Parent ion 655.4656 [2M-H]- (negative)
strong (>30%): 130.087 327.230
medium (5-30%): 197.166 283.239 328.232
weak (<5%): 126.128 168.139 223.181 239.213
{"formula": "C17H32N2O4", "precursor_ion": "C34H63N4O8-", "fragments": "327.230 C17H31N2O4-, 197.166 C11H21N2O-, 130.087 C6H12NO2-", "groups": "carboxylic acid, amide, tertiary amine, morpholine", "smiles": "CC(C)CC(NC(=O)C(C(C)C)N1CC(C)OC(C)C1)C(=O)O", "instrument": "Bruker timsTOF Pro 2", "collision_energy": "60 eV", "ccs": "262.1"}
